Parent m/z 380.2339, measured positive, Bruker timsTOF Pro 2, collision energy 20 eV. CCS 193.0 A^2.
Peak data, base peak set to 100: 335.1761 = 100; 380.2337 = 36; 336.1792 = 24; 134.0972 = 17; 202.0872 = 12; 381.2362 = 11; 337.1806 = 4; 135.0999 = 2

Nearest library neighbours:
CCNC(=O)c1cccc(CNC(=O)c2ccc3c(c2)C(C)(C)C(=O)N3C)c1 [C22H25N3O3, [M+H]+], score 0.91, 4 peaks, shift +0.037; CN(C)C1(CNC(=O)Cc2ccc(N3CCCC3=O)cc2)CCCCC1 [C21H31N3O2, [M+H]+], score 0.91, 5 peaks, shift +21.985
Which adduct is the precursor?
[M+H]+
Molecule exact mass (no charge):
379.2260
From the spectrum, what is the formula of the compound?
C23H29N3O2
Fragment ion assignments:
335.1761 C21H23N2O2+, 202.0872 C12H12NO2+, 134.0972 C9H12N+
In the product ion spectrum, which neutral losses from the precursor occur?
C2H7N (dimethylamine or ethylamine) to 335.1761
Best-matching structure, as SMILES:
Cc1cccc(N2CC(C(=O)NCC(c3ccccc3)N(C)C)CC2=O)c1C
